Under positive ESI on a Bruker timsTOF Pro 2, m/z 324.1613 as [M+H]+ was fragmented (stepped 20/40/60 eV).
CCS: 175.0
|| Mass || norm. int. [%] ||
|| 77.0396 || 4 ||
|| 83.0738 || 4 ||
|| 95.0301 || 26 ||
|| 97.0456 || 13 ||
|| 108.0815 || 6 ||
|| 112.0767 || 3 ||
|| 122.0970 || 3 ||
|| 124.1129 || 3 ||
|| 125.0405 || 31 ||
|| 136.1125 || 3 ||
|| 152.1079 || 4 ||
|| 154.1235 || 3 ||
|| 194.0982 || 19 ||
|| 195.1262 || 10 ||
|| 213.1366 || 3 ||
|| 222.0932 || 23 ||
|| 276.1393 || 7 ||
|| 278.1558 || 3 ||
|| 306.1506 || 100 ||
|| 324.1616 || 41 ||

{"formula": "C17H22FNO4", "smiles": "O=C(COc1ccc(F)cc1)N1CCCC1C1COCCC1O", "name": "2-(4-fluorophenoxy)-1-[2-(4-hydroxyoxan-3-yl)pyrrolidin-1-yl]ethan-1-one"}
